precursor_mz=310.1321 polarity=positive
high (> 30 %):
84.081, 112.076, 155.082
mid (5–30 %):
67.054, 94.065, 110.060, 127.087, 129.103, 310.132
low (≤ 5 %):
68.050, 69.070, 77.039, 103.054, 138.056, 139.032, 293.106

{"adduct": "[M+H]+", "candidate_formulas": "C15H20ClN3O2 (+1.4 ppm), C11H21FN3O4P (-1.8 ppm), C10H20ClF4N3O (+5.6 ppm); 33 CHNOPSFCl formulas within 10 ppm", "formula": "C15H20ClN3O2", "fragments": "155.082 C7H11N2O2+; 112.076 C6H10NO+; 84.081 C5H10N+", "diagnostic_ions": "84.081 = tetrahydropyridinium (piperidine type), 77.039 = phenyl", "rdbe": "7", "groups": "amide; urea; benzene ring; piperidine; aryl chloride", "smiles": "NC(=O)C1CCN(C(=O)NCCc2ccccc2Cl)CC1", "name": "N1-[2-(2-chlorophenyl)ethyl]piperidine-1,4-dicarboxamide", "instrument": "Bruker timsTOF Pro 2", "collision_energy": "stepped 20/40/60 eV", "ccs": "166.3"}
